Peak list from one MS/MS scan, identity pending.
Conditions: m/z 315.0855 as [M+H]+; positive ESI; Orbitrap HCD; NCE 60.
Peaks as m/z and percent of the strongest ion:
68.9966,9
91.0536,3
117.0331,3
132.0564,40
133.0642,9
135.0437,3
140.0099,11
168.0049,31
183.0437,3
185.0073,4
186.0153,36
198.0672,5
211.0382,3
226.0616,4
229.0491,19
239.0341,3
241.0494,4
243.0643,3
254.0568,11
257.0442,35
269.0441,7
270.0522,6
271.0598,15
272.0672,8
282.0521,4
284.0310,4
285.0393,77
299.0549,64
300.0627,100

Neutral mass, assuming [M+H]+: 315.0855 - 1.0073 = 314.0782 Da.
35 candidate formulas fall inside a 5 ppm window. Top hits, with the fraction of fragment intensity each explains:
C12H15ClN4O4 +0.1 ppm, 99%
C15H16F2O3S -1.9 ppm, 99%
C17H14O6 -2.6 ppm, 100%
C8H16FN4O6P -2.9 ppm, 97%
C10H14N6O4S -4.8 ppm, 99%
Coverage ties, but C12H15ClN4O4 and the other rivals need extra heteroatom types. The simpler C17H14O6 is right (-2.6 ppm; RDBE 11).
Taking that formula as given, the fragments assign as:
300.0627 C16H12O6+, loss of a methyl radical (CH3)
299.0549 C16H11O6+, loss of CH4
285.0393 C15H9O6+, loss of C2H6
272.0672 C15H12O5+, loss of C2H3O
271.0598 C15H11O5+, loss of C2H4O
270.0522 C15H10O5+, loss of C2H5O
269.0441 C15H9O5+, loss of C2H6O
257.0442 C14H9O5+, loss of C3H6O
254.0568 C15H10O4+, loss of C2H5O2
Spectrum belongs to Irisolidone (C17H14O6); structure given as COc1ccc(-c2coc3cc(O)c(OC)c(O)c3c2=O)cc1.
